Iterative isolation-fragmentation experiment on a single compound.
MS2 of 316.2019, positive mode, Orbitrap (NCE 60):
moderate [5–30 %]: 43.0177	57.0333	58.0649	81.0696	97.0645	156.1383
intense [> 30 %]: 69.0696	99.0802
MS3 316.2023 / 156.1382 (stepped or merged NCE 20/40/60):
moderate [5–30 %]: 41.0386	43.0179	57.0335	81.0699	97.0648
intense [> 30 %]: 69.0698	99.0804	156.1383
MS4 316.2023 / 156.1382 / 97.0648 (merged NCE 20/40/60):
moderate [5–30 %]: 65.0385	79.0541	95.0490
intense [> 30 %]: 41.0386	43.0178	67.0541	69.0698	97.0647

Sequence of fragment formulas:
C18H26N3O2+, minus C9H8N2O gives C9H18NO+, minus C3H9N gives C6H9O+
Adduct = [M+H]+
Formula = C18H25N3O2
Smiles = Cc1cccc(-c2nnc(C(C)N(C)CC3CCOCC3)o2)c1
